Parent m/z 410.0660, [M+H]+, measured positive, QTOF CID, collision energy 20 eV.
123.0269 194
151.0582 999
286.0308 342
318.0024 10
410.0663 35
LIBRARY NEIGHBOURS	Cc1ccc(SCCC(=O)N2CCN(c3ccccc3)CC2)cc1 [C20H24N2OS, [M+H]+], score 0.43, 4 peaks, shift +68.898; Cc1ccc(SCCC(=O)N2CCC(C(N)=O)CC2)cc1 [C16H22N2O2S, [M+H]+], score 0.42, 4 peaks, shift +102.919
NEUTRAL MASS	409.0573
FORMULA	C19H20ClNO3S2
RDBE	10
GROUPS	amide, sulfone, thioether, benzene ring, aryl chloride
SMILES	Cc1ccc(SCCNC(=O)C2(S(=O)(=O)c3ccc(Cl)cc3)CC2)cc1
